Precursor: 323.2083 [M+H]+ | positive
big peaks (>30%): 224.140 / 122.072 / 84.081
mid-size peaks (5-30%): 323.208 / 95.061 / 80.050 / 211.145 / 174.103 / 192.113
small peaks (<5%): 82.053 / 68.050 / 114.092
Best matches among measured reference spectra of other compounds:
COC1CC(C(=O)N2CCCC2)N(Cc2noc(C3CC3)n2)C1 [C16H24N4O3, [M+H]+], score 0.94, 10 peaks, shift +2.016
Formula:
C16H26N4O3
Which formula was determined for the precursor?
C16H27N4O3+
Annotation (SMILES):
CCCc1nc(CN2CC(OC)CC2C(=O)N2CCCC2)no1
Instrument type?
Bruker timsTOF Pro 2
Energy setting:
stepped 20/40/60 eV
CCS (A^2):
177.5
